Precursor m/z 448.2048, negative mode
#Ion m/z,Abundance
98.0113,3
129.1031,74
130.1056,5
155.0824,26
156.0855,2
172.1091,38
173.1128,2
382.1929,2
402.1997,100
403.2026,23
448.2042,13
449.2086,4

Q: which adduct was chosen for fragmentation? [M+HCOO]-
Computed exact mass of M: 403.2071
Molecular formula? C22H27F2N3O2
Fragment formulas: 402.1997 C22H26F2N3O2-, 172.1091 C7H14N3O2-, 129.1031 C6H13N2O-
Neutral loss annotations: CH2O2 (formic acid from the adduct) to 402.1997
How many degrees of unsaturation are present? 10
What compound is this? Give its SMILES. CC(C)(C)C(NC(=O)NC(Cc1ccccc1F)Cc1ccccc1F)C(N)=O
Which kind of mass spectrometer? Bruker timsTOF Pro 2
Collision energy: stepped 20/40/60 eV
Collision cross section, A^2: 201.4
